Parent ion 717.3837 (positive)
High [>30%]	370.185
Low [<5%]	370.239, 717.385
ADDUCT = [2M+Na]+
NEUTRAL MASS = 347.1957
FORMULA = C17H25N5O3
PRECURSOR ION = C34H50N10NaO6+
INSTRUMENT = Bruker timsTOF Pro 2
COLLISION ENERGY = 20 eV
CCS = 266.4
